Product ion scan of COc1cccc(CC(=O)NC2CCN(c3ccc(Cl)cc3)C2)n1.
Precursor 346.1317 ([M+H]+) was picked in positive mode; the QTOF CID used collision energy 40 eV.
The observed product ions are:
(77.039 5) <C6H5+>
(79.055 4) <C6H7+>
(92.050 3) <C6H6N+>
(94.066 4) <C6H8N+>
(107.037 2)
(122.060 100) <C7H8NO+>
(138.011 6) <C7H5ClN+>
(140.026 6) <C7H7ClN+>
(150.055 65) <C8H8NO2+>
(178.042 2) <C10H9ClN+>
(180.057 33) <C10H11ClN+>
CCS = 184.9
